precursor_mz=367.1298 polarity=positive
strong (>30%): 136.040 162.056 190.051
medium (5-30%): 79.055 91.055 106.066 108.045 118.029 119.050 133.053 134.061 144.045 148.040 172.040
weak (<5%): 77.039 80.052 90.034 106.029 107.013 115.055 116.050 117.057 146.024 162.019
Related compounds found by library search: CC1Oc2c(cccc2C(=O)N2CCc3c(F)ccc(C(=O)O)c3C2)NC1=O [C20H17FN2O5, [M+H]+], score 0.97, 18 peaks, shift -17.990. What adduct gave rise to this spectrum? [M+H]+. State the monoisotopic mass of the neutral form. 366.1216. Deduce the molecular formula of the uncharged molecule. C20H18N2O5. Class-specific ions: 91.055 = benzyl/tropylium. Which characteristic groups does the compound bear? carboxylic acid; amide; lactam; benzene ring. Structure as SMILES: CC1Oc2c(cccc2C(=O)N2CCc3cccc(C(=O)O)c3C2)NC1=O. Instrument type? Bruker timsTOF Pro 2. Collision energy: 60 eV. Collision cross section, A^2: 182.0.
